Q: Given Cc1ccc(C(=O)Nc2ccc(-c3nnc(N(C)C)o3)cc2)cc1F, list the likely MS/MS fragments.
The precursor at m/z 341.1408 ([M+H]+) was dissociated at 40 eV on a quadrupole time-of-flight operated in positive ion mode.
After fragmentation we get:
72.044:20;
109.045:7 C7H6F+;
120.044:11 C7H6NO+;
137.040:100 C8H6FO+;
148.064:4;
255.094:12;
283.111:11;
298.135:8;
341.139:6 C18H18FN4O2+
Collision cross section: 191.0
